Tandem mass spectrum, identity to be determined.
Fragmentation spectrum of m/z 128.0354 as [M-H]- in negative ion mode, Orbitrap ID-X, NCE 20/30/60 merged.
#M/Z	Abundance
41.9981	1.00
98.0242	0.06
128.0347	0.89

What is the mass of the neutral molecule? 129.0426. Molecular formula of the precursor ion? C5H6NO3-. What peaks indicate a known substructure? 41.9981 = cyanate. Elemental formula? C5H7NO3. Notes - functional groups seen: carboxylic acid; lactam. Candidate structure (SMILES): O=C1CC(C(=O)O)CN1.
